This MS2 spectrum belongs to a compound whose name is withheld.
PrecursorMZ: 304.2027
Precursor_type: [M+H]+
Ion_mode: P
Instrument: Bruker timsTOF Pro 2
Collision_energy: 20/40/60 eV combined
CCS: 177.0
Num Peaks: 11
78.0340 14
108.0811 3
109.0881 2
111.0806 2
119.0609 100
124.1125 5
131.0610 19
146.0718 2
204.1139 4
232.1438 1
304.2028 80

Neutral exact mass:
303.1947
Composition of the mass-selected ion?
C17H26N3O2+
Major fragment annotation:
204.1139 C11H14N3O+; 131.0610 C8H7N2+; 124.1125 C8H14N+; 119.0609 C7H7N2+; 108.0811 C7H10N+
Formula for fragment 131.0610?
C8H7N2+
What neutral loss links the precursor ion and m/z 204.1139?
C6H12O
Give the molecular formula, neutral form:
C17H25N3O2
Unsaturation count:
7
List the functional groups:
alcohol, secondary amine, pyridine, imidazole
Q: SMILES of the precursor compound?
CCOC1CC(O)(CNCc2cnc3ccccn23)C1(C)C
Can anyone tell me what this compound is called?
3-ethoxy-1-{[({imidazo[1,2-a]pyridin-3-yl}methyl)amino]methyl}-2,2-dimethylcyclobutan-1-ol
